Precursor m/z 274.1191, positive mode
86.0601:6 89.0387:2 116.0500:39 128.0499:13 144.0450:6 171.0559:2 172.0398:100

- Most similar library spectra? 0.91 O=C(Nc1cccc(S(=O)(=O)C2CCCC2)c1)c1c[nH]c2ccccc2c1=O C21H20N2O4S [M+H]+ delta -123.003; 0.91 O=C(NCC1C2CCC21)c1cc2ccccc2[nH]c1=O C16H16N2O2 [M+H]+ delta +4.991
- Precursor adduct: [M+H]+
- Neutral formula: C14H15N3O3
- Which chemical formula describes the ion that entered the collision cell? C14H16N3O3+
- Exercise: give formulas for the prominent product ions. 172.0398 C10H6NO2+, 144.0450 C9H6NO+, 128.0499 C9H6N+, 116.0500 C8H6N+, 86.0601 C4H8NO+
- Resolved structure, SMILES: NC(=O)CCCNC(=O)c1cc2ccccc2[nH]c1=O
- Instrument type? Bruker timsTOF Pro 2
- Collision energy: 40 eV
- Collision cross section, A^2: 160.1
